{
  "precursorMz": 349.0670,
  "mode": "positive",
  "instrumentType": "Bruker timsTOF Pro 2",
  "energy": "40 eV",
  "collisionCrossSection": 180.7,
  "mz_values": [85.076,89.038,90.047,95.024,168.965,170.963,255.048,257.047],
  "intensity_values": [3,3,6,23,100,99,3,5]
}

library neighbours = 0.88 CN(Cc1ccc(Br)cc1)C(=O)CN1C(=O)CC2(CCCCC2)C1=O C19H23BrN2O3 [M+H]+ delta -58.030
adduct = [M+H]+
neutral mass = 348.0586
formula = C15H17BrN4O
precursor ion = C15H18BrN4O+
fragments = 168.965 C7H6Br+, 95.024 C4H3N2O+, 90.047 C7H6+
name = 1-[(4-bromophenyl)methyl]-4-(1H-pyrazole-4-carbonyl)piperazine
smiles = O=C(c1cn[nH]c1)N1CCN(Cc2ccc(Br)cc2)CC1
